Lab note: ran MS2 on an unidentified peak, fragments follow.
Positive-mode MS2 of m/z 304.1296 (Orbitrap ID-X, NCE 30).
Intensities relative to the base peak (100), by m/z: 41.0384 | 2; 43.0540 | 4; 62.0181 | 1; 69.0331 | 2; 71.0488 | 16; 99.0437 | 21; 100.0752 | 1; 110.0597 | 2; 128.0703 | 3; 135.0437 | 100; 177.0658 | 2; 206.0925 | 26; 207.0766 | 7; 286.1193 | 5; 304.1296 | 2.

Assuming [M+H]+, what neutral mass results? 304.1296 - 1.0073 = 303.1223 Da.
The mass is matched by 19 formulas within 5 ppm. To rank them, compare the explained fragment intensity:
C15H17N3O4 +1.4 ppm, 99%
C9H18N7O3P +4.8 ppm, 96%
C8H23ClN5O3P -1.3 ppm, 85%
Fragment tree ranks C15H17N3O4 first (+1.4 ppm, RDBE 9).
Can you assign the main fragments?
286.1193 C15H16N3O3+, loss of water (H2O)
206.0925 C10H12N3O2+, loss of C5H6O2
99.0437 C5H7O2+, loss of C10H11N3O2
71.0488 C4H7O+, loss of C11H11N3O3
43.0540 C3H7+, loss of C12H11N3O4
Cleavage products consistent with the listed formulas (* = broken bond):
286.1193 *CCC(C*)C(=O)NCc1noc(-c2ccc(OC)cc2)n1
206.0925 *NCc1noc(-c2ccc(OC)cc2)n1
99.0437 *C(=O)C1CCOC1
71.0488 *C1CCOC1
Assigned: N-{[5-(4-METHOXYPHENYL)-1,2,4-OXADIAZOL-3-YL]METHYL}OXOLANE-3-CARBOXAMIDE / C15H17N3O4 / COc1ccc(-c2nc(CNC(=O)C3CCOC3)no2)cc1
